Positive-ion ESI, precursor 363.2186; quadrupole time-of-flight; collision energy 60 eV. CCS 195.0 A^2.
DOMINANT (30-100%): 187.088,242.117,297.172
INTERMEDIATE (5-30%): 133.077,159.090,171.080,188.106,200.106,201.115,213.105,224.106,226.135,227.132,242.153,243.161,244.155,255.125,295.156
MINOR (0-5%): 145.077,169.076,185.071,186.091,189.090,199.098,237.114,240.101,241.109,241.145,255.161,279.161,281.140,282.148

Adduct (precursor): [M+H]+
Formula: C22H26N4O
SMILES: c1cc(-c2nnc3n2CCCCC3)cc(NC(=O)C2CC3C=CC2C3)c1C
Molecule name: N-(2-methyl-5-{5H,6H,7H,8H,9H-[1,2,4]triazolo[4,3-a]azepin-3-yl}phenyl)bicyclo[2.2.1]hept-5-ene-2-carboxamide
